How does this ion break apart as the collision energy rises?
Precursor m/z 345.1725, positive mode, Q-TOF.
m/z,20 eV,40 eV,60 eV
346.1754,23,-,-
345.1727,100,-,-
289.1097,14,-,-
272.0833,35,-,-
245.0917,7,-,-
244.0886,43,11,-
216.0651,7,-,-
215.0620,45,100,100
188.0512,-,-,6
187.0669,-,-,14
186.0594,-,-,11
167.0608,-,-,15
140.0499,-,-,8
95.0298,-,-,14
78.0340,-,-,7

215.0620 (C12H8FN2O+) becomes the base peak at high energy, while 345.1727 (C18H22FN4O2+) holds that role at low energy.
Adduct	[M+H]+
Fragments	289.1097 C14H14FN4O2+; 272.0833 C14H11FN3O2+; 244.0886 C13H11FN3O+; 215.0620 C12H8FN2O+; 187.0669 C11H8FN2+; 186.0594 C11H7FN2+; 167.0608 C11H7N2+; 95.0298 C6H4F+
Formula	C18H21FN4O2
Smiles	CC(C)(C)NC(=O)CNC(=O)c1cccnc1Nc1cccc(F)c1
